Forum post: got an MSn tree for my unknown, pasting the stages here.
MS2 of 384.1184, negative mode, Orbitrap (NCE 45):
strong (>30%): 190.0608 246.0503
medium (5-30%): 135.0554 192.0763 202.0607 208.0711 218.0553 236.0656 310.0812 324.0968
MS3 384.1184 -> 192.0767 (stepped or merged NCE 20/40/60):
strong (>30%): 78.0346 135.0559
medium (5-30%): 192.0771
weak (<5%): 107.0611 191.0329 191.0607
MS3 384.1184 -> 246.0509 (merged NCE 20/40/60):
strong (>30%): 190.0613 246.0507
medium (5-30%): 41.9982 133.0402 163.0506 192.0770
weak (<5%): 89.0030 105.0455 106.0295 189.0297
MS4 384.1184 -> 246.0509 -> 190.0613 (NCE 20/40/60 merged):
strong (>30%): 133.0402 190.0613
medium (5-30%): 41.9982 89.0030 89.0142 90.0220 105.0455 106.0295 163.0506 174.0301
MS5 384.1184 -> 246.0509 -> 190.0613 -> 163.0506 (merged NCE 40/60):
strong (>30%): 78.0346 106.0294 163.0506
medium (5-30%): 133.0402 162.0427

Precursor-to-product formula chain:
C19H18N3O6- -(C10H8O4)-> C9H10N3O2-
C19H18N3O6- -(C8H10O2)-> C11H8N3O4- -(C2O2)-> C9H8N3O2- -(CHN)-> C8H7N2O2-
{"adduct": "[M-H]-", "formula": "C19H19N3O6", "smiles": "O1CC2=C(C1=O)C(c1cccc(OC)c1OC)c1c(n(C)c(=O)n(C)c1=O)N2"}
